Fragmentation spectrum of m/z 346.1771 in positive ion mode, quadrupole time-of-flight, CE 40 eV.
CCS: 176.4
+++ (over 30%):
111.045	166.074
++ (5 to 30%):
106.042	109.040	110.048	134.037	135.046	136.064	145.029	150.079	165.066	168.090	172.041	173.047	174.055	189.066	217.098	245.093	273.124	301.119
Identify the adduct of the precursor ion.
[M+H]+
Computed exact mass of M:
345.1689
Elemental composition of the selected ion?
C18H24N3O4+
Main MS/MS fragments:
301.119 C16H17N2O4+, 166.074 C8H10N2O2+, 145.029 C9H5O2+
Provide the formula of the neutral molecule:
C18H23N3O4
Rings/DBs:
9
Detected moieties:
amide; benzene ring
2D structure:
c1(COc2cc(C(=O)N(C)C)ccc2C)nnc(C2CCCOC2)o1
